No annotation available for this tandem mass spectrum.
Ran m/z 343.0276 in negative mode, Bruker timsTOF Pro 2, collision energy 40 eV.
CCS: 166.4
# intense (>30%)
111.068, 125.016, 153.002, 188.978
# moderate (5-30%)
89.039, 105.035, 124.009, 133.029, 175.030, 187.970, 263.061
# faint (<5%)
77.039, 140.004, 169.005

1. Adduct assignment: [M-H]-
2. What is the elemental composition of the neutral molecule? C12H13ClN4O4S
3. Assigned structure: N(c1nnn(C)c1C)S(=O)(=O)c1cc(Cl)c(C)c(C(=O)O)c1
